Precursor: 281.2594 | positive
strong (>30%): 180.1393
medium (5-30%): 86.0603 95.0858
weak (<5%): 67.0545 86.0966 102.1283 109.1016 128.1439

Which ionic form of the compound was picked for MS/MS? [M+H]+
MONOISOTOPIC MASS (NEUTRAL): 280.2515
What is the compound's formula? C17H32N2O
Which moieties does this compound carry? amide, tertiary amine
Which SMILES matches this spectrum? CC(C)N(CCNC(=O)CC1CC2CCC1C2)C(C)C
Which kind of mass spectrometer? Bruker timsTOF Pro 2
Which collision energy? 40 eV
Collision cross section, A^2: 172.6
